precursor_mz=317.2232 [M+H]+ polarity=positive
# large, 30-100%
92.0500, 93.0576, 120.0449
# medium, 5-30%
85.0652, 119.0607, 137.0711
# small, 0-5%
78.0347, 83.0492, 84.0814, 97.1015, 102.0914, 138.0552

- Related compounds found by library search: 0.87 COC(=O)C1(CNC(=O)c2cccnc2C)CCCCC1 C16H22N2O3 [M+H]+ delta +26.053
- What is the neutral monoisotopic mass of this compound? 316.2151
- Give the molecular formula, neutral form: C19H28N2O2
- Note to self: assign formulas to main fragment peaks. 137.0711 C7H9N2O+; 120.0449 C7H6NO+; 93.0576 C6H7N+; 92.0500 C6H6N+; 85.0652 C5H9O+
- SMILES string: CC1CCC(N(CC2CCCO2)C(=O)Cc2cccnc2)CC1
- Instrument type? Bruker timsTOF Pro 2
- CE: 60 eV
- Collision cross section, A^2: 186.6
